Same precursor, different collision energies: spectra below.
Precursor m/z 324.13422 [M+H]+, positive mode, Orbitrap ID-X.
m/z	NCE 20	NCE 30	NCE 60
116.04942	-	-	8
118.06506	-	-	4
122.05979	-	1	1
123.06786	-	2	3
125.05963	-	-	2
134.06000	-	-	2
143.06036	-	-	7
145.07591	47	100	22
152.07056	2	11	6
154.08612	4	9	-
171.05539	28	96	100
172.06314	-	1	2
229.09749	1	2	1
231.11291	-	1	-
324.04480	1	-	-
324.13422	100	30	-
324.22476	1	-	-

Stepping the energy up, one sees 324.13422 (C18H18N3O3+) lose its lead to 171.05539 (C10H7N2O+).
1. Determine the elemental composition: C18H17N3O3
2. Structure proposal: COc1ccc(NC(=O)c2cccn2-c2cccnc2)cc1OC
3. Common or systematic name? N-(3,4-DIMETHOXYPHENYL)-1-(PYRIDIN-3-YL)-1H-PYRROLE-2-CARBOXAMIDE
